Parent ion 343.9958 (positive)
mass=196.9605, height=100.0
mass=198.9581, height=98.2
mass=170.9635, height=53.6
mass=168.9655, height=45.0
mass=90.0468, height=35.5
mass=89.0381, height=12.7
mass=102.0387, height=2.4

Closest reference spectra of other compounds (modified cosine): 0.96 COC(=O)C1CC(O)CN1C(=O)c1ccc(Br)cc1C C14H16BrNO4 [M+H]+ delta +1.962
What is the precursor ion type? [M+H]+
What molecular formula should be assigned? C13H14BrNO3S
Product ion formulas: 196.9605 C8H6BrO+, 168.9655 C7H6Br+, 90.0468 C7H6+
Tentative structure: Cc1c(Br)cccc1C(=O)NC1(C(=O)O)CCSC1
MS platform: Bruker timsTOF Pro 2
Collision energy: stepped 20/40/60 eV
Collision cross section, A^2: 166.4
